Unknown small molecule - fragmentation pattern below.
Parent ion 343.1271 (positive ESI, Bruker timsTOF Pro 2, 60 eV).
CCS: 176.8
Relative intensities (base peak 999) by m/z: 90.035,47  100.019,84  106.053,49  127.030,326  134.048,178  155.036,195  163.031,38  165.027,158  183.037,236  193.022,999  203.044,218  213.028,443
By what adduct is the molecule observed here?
[M+H]+
Formula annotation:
C16H17F3N2O3
What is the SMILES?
O=C(COC1CCCCC1)Nc1cccc2oc(C(F)(F)F)nc12
